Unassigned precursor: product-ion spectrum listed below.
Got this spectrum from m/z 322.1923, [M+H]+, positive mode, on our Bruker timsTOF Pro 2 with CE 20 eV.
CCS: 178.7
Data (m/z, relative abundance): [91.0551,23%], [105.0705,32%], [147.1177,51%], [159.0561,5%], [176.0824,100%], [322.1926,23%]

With [M+H]+ as the ion type, we get M = 322.1923 - 1.0073 = 321.1850.
Taking C20H23N3O from the 16 candidates at 10 ppm (+2.8 ppm error, RDBE 11).
Fragment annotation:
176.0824 C9H10N3O+, loss of C11H14
159.0561 C9H7N2O+, loss of C11H17N
147.1177 C11H15+, loss of C9H9N3O
105.0705 C8H9+, loss of C12H15N3O
91.0551 C7H7+, loss of C13H17N3O; benzyl/tropylium
Annotation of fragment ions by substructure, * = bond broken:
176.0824 *NCc1cc(=O)n2ccccc2n1
159.0561 *Cc1cc(=O)n2ccccc2n1
147.1177 *C(c1ccccc1)C(C)(C)C
91.0551 *C(*)c1ccccc1
Final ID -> CC(C)(C)C(NCc1cc(=O)n2ccccc2n1)c1ccccc1 | C20H23N3O
